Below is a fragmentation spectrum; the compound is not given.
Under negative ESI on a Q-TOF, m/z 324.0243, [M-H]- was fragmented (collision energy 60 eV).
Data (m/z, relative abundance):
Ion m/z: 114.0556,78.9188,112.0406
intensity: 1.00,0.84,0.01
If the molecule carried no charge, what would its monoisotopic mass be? 325.0314
Peak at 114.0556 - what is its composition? C5H8NO2-
From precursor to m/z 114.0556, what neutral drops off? C9H7BrO
Are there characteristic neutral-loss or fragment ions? 78.9188 = bromide
Empirical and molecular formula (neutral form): C14H16BrNO3
Tentative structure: O=C(O)C1CCCN1C(=O)CCc1ccc(Br)cc1
Molecule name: 1-[3-(4-bromophenyl)propanoyl]pyrrolidine-2-carboxylic acid
